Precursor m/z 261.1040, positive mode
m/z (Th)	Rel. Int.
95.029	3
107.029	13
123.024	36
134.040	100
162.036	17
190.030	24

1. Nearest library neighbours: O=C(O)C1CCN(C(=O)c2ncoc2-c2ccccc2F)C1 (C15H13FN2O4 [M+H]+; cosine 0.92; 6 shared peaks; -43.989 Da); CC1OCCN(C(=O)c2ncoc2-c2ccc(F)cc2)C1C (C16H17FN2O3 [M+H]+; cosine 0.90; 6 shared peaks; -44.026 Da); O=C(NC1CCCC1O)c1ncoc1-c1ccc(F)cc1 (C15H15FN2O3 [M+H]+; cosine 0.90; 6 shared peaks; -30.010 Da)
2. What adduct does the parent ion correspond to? [M+H]+
3. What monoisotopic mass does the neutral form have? 260.0961
4. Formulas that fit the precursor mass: C9H16F4N2S (-1.2 ppm), C6H15ClF2N6O (+1.3 ppm), C14H13FN2O2 (+2.4 ppm), C6H17FN4O4S (+4.9 ppm); 22 CHNOPSFCl formulas within 10 ppm
5. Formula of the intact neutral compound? C14H13FN2O2
6. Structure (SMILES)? CC1CN(C(=O)c2ncoc2-c2ccccc2F)C1
7. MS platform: Bruker timsTOF Pro 2
8. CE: 40 eV
9. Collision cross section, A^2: 151.0
